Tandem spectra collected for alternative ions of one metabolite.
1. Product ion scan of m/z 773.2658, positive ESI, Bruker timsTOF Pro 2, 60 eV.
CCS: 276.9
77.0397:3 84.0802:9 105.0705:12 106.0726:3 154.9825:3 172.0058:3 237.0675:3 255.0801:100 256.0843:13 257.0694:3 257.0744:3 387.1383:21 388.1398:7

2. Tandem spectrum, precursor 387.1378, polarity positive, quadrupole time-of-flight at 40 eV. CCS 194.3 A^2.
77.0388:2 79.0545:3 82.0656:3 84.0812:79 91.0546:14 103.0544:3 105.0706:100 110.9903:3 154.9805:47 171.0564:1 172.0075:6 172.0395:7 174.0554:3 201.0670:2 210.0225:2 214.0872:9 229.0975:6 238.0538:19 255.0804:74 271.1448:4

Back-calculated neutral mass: 386.1293 from 773.2658 as [2M+H]+, 386.1305 from 387.1378 as [M+H]+.
Formula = C20H22N2O4S
Fragments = from the [2M+H]+ precursor, 172.0058 C6H6NO3S+, 105.0705 C8H9+, 84.0802 C5H10N+
Smiles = O=C(O)c1ccc(C(=O)NC2CCN(C(=O)CCc3ccccc3)CC2)s1
